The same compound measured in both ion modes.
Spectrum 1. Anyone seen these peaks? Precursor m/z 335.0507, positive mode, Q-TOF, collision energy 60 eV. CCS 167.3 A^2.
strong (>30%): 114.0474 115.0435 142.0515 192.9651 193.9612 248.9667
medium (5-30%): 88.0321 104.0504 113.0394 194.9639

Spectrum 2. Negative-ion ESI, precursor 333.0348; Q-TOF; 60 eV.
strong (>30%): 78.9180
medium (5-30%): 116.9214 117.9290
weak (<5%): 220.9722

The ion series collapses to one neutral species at 334.0434 from 335.0507 as [M+H]+, 334.0421 from 333.0348 as [M-H]-.
1. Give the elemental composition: C14H15BrN4O
2. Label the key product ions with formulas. from the [M+H]+ precursor, 248.9667 C10H6BrN2O+
3. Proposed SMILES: NC1CCN(C(=O)c2[nH]nc(-c3ccccc3)c2Br)C1
